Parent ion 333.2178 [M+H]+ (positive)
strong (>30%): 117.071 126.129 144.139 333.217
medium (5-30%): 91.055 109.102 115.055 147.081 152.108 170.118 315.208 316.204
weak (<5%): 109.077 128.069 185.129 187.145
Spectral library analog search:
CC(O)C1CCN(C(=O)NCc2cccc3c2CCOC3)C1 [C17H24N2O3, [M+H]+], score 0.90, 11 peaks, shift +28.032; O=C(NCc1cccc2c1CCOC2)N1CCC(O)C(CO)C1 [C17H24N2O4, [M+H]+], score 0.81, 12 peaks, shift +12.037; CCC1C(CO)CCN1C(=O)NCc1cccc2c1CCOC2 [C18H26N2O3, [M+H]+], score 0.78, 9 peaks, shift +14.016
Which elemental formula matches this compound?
C19H28N2O3
Key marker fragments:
91.055 = benzyl/tropylium
Can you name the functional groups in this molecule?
alcohol, urea, benzene ring
Molecular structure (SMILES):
CC1(C)CC(O)CCN(C(=O)NCc2cccc3c2CCOC3)C1
Instrument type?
Bruker timsTOF Pro 2
Collision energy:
20/40/60 eV combined
Collision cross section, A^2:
180.1
